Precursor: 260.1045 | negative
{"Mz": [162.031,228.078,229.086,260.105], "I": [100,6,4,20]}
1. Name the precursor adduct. [M-H]-
2. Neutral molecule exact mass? 261.1113
3. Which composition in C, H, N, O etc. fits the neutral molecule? C13H15N3O3
4. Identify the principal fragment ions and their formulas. 229.086 C12H11N3O2-; 228.078 C12H10N3O2-; 162.031 C7H4N3O2-
5. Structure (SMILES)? C(C=C(C)COC)n1c(-c2ccncc2)noc1=O
6. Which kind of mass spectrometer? Bruker timsTOF Pro 2
7. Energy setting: stepped 20/40/60 eV
8. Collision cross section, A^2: 171.2
